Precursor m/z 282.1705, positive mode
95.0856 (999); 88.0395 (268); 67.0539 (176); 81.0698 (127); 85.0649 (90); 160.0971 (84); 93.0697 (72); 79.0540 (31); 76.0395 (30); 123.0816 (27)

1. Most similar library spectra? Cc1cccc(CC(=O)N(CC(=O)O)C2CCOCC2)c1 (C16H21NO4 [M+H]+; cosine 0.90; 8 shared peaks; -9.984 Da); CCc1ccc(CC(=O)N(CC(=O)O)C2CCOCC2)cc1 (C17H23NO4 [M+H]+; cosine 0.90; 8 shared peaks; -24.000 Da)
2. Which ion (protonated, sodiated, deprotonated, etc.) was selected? [M+H]+
3. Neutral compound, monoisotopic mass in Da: 281.1627
4. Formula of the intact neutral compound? C15H23NO4
5. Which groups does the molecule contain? carboxylic acid, amide
6. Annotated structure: O=C(O)CN(C(=O)CC1=CCCCC1)C1CCOCC1
7. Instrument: Bruker timsTOF Pro 2
8. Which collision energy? 40 eV
9. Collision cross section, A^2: 166.8
